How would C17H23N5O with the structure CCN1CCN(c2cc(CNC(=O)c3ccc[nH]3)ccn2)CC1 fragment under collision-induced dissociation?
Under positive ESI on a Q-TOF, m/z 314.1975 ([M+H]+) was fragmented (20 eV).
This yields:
- 150.1030  309 C8H12N3+
- 176.0823  82 C9H10N3O+
- 221.1766  181 C12H21N4+
- 243.1246  783 C13H15N4O+
- 269.1404  30 C15H17N4O+
- 271.1560  24 C15H19N4O+
- 314.1983  999 C17H24N5O+
